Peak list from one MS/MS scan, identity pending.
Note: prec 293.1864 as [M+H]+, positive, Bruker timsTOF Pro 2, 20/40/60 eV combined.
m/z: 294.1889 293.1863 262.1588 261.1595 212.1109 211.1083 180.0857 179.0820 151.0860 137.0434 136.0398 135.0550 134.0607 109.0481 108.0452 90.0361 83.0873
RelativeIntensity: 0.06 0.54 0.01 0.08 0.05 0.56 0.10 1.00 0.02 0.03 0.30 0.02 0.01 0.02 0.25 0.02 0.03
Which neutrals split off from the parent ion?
CH4O (methanol) to 261.1595
Which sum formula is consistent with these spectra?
C16H24N2O3
Give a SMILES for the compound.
COCCN(C(=O)c1cc(C)nc(O)c1)C1CCC(C)C1
Identified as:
2-hydroxy-N-(2-methoxyethyl)-6-methyl-N-(3-methylcyclopentyl)pyridine-4-carboxamide
